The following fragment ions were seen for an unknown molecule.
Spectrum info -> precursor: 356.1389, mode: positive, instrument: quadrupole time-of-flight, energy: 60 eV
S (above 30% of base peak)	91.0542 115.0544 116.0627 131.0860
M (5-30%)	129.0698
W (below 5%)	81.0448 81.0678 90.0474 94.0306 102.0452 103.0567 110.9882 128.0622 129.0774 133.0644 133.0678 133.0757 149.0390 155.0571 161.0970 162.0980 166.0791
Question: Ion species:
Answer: [M+Na]+
Question: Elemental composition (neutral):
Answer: C17H23N3O2S
Question: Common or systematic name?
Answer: N-(5-methyl-2,3-dihydro-1H-inden-1-yl)-1-(2-methylpropyl)-1H-pyrazole-4-sulfonamide
Question: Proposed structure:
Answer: Cc1ccc2c(c1)CCC2NS(=O)(=O)c1cnn(CC(C)C)c1
